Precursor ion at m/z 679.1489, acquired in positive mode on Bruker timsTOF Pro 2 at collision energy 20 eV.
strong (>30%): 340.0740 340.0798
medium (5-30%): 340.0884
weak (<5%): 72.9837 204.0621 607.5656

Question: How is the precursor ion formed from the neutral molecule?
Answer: [2M+H]+
Question: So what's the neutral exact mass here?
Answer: 339.0711
Question: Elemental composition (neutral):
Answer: C14H17N3O3S2
Question: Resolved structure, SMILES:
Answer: CN(C)c1ccc(C(=O)NCc2ccc(S(N)(=O)=O)s2)cc1
